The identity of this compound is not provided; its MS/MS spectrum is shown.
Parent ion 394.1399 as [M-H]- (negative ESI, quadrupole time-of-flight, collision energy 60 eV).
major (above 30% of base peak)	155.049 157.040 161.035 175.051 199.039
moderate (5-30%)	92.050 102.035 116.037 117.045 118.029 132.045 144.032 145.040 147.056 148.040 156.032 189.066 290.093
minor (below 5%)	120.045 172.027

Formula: C21H21N3O5
Name: methyl 3-[N-benzyl-2-(2,4-dioxo-1,2,3,4-tetrahydroquinazolin-3-yl)acetamido]propanoate
Smiles: COC(=O)CCN(Cc1ccccc1)C(=O)Cn1c(=O)[nH]c2ccccc2c1=O
